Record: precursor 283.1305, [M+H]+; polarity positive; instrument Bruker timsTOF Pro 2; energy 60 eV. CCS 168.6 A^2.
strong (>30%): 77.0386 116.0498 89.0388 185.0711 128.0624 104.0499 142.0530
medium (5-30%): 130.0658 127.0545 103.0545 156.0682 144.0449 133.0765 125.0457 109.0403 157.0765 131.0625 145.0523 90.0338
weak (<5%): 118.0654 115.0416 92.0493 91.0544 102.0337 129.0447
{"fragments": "185.0711 C11H9N2O+; 156.0682 C10H8N2+; 142.0530 C9H6N2+; 125.0457 C4H5N4O+; 77.0386 C6H5+", "diagnostic_ions": "77.0386 = phenyl", "formula": "C14H14N6O", "rdbe": "11", "smiles": "Cc1nn(-c2ccccc2)cc1C(=O)Nc1nncn1C"}
